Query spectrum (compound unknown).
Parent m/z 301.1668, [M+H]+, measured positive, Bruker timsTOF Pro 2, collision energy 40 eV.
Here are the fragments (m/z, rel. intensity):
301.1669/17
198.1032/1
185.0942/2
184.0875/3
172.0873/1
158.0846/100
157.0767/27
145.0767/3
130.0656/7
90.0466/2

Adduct [M+H]+ -> M = 301.1668 - 1.0073 = 300.1595 Da
Tolerance 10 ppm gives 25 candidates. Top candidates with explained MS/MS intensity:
C16H20N4O2 +3.0 ppm, 98%
C9H17FN10O +8.1 ppm, 98%
C11H18F2N8 -9.1 ppm, 77%
Coverage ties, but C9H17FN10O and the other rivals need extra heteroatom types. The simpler C16H20N4O2 is right (+3.0 ppm; RDBE 9).
Peak-by-peak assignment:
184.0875 C11H10N3+, loss of C5H11NO2
158.0846 C10H10N2+, loss of C6H11N2O2
157.0767 C10H9N2+, loss of C6H12N2O2
Fragments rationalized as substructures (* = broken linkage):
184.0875 *CN(*)Cc1ccc(-n2ccnc2)cc1
158.0846 *Cc1ccc(-n2ccnc2)cc1
157.0767 *Cc1ccc(-n2ccnc2)cc1
Correct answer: COC1CC(C(N)=O)N(Cc2ccc(-n3ccnc3)cc2)C1 with formula C16H20N4O2
